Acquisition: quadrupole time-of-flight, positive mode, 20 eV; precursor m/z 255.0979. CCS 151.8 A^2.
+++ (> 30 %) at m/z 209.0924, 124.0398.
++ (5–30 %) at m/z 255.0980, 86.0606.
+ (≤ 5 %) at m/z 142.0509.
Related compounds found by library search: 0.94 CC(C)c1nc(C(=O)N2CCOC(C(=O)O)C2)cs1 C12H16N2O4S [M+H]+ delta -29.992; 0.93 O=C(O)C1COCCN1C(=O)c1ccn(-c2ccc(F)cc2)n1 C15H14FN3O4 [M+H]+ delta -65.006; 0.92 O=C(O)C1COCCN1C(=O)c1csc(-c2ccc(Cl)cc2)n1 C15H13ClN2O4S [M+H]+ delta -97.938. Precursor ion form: [M+H]+. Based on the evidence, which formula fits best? C11H14N2O5. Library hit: 4-(5-ethyl-1,3-oxazole-4-carbonyl)morpholine-2-carboxylic acid. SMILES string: CCc1ocnc1C(=O)N1CCOC(C(=O)O)C1.
